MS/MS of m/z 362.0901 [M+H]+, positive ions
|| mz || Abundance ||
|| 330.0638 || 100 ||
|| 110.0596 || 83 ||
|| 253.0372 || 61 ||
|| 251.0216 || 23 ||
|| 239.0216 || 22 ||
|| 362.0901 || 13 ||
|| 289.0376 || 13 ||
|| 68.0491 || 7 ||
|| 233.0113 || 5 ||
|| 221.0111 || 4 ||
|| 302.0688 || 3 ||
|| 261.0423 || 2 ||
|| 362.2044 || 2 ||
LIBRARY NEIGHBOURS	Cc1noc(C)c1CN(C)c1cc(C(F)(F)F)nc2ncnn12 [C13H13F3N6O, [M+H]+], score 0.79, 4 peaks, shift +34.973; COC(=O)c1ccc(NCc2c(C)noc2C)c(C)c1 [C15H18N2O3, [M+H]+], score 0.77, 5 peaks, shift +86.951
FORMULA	C17H16ClN3O4
GROUPS	ester, methoxy, benzene ring, pyridine, aryl chloride
SMILES	COC(=O)c1c(NCc2c(C)noc2C)c2cccc(Cl)c2[nH]c1=O
INSTRUMENT	Orbitrap ID-X
COLLISION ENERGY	NCE 20
